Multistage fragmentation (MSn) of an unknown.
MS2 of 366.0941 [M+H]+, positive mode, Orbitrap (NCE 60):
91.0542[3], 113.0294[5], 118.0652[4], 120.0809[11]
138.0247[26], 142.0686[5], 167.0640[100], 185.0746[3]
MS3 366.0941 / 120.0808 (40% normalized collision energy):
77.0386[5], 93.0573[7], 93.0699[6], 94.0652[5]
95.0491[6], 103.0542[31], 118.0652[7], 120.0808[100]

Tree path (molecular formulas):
C16H20N3O3S2+, minus C8H10N2O3S2 gives C8H10N+
{"formula": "C16H19N3O3S2", "smiles": "CCCc1nc(C)c(C(=O)NS(=O)(=O)N2CCc3ccccc32)s1"}
